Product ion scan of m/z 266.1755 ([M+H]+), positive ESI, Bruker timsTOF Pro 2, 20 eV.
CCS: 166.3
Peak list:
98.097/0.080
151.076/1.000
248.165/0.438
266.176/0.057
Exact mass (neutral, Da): 265.1678
Elemental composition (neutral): C15H23NO3
Which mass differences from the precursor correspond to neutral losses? H2O (water) to 248.165
Identify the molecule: N-[(1-hydroxycyclobutyl)methyl]-N,2-dimethyl-5-(propan-2-yl)furan-3-carboxamide
Deduced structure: Cc1oc(C(C)C)cc1C(=O)N(C)CC1(O)CCC1
